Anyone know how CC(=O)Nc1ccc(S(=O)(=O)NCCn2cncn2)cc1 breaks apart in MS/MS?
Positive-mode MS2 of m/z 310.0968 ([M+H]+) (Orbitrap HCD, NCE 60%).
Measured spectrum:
134.0595 : 100 C8H8NO+ | 65.0382 : 80 | 108.0439 : 65 | 93.0330 : 54 | 70.0396 : 29 C2H4N3+ | 92.0490 : 19 C6H6N+ | 156.0108 : 8 C6H6NO2S+ | 198.0214 : 7 C8H8NO3S+ | 162.0658 : 4 | 110.0593 : 3 | 106.0646 : 3 C7H8N+ | 43.0177 : 2 C2H3O+ | 150.0545 : 2
